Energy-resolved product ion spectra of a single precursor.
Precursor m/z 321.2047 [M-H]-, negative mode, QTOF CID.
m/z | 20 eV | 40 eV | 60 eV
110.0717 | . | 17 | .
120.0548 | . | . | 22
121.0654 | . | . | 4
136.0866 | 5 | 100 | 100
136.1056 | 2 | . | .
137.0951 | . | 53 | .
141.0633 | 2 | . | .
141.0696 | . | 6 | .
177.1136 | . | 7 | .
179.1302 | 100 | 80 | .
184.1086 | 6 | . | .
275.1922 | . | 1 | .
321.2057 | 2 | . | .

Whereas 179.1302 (C9H15N4-) is the most intense fragment under gentle conditions, 136.0866 (C7H10N3-) prevails under harsh ones.
Fragments: 179.1302 C9H15N4-; 136.0866 C7H10N3-; 120.0548 C6H6N3-; 110.0717 C5H8N3-
Formula: C15H26N6O2
Smiles: n1nc(C(C)C)n2c1C(C)N(C(=O)NC(C)C(=O)N(C)C)CC2
